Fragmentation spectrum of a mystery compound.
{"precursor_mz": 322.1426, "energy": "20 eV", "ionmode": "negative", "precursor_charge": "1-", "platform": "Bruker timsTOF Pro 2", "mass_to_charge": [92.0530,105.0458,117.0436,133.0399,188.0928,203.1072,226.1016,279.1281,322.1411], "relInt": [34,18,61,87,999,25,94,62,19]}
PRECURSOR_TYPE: [M-H]-
Top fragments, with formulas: 188.0928 C9H10N5-; 133.0399 C7H5N2O-
Which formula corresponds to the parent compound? C16H17N7O
RDBE: 12
Candidate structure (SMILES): CC(NC(=O)NCc1ccncc1)c1nnnn1-c1ccccc1
